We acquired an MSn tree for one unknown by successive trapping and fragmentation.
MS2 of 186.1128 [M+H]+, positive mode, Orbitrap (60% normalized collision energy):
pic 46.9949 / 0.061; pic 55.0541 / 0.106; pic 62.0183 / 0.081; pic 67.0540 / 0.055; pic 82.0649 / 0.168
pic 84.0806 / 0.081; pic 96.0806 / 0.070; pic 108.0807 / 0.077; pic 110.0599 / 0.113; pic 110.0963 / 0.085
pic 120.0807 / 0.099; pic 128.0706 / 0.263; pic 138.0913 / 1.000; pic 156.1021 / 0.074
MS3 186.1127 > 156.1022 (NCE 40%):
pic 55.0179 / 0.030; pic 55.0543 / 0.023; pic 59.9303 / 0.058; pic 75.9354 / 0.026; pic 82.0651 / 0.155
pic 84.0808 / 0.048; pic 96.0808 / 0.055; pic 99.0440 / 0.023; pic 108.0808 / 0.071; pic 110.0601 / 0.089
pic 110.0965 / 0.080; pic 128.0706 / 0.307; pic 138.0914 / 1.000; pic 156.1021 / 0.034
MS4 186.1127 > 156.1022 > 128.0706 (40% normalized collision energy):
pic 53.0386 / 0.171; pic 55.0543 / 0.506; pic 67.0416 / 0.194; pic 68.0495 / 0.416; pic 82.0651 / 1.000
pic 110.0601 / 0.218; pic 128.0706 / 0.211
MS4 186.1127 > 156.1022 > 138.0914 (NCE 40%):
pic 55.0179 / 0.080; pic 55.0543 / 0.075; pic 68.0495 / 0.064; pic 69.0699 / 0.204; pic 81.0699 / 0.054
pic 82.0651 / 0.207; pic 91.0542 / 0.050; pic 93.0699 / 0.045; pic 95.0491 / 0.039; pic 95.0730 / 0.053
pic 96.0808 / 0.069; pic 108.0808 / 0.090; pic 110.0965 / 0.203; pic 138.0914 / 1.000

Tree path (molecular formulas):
C9H16NO3+ -(CH2O)-> C8H14NO2+ -(C2H4)-> C6H10NO2+
C9H16NO3+ -(CH2O)-> C8H14NO2+ -(H2O)-> C8H12NO+
What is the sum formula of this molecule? C9H15NO3. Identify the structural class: Quinuclidones. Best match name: prima-1. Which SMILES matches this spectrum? O=C1C2CCN(CC2)C1(CO)CO.
